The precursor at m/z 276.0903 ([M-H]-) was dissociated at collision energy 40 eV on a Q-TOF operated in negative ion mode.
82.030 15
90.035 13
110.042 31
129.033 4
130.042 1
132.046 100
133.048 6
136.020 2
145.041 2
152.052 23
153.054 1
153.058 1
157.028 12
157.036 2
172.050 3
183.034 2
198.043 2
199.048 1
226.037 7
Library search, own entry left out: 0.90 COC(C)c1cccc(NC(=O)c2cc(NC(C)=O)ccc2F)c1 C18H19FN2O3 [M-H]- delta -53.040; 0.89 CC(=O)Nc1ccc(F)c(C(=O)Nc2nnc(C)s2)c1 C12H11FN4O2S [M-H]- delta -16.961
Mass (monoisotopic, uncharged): 277.0975
From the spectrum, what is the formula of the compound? C12H12FN5O2
Fragment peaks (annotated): 226.037 C10H4N5O2-; 152.052 C8H7FNO-; 132.046 C8H6NO-; 110.042 C6H5FN-; 90.035 C6H4N-
Groups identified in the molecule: amide, benzene ring, aryl fluoride
Best-matching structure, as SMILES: CC(=O)Nc1ccc(F)c(C(=O)Nc2ncnn2C)c1
